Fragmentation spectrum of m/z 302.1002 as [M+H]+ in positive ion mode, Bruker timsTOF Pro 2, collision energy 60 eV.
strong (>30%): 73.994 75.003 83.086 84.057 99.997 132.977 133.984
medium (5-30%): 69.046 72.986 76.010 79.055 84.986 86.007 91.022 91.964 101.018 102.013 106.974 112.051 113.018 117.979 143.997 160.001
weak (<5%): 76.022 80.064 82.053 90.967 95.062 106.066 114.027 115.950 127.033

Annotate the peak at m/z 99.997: C2H2N3S+
Assigned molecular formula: C12H19N3O2S2
Which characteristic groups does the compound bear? ester, methoxy, aniline nitrogen, thioether
What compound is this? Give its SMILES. C(C)(Sc1nnc(NC2CCCCC2)s1)C(=O)OC
